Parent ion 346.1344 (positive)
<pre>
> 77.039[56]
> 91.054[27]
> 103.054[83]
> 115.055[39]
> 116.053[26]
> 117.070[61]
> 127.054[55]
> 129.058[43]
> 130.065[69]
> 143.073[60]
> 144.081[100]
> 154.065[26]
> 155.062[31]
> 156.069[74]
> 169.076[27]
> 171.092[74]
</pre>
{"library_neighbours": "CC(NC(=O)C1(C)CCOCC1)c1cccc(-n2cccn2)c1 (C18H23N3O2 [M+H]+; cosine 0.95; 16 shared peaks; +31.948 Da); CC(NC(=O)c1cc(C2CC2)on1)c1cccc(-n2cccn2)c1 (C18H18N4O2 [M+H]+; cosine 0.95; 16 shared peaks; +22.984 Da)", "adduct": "[M+H]+", "formula": "C16H19N5O2S", "fragments": "171.092 C11H11N2+; 156.069 C10H8N2+; 155.062 C10H7N2+; 103.054 C8H7+; 77.039 C6H5+", "diagnostic_ions": "91.054 = benzyl/tropylium; 77.039 = phenyl", "smiles": "n1cc(S(=O)(=O)NC(C)c2cccc(-n3cccn3)c2)cn1CC", "instrument": "Bruker timsTOF Pro 2", "collision_energy": "60 eV", "ccs": "176.9"}
